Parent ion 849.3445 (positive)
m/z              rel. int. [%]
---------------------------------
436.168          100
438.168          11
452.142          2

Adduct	[2M+Na]+
Formula	C22H27N3O3S
Instrument	Bruker timsTOF Pro 2
Collision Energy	20/40/60 eV combined
Ccs	279.4
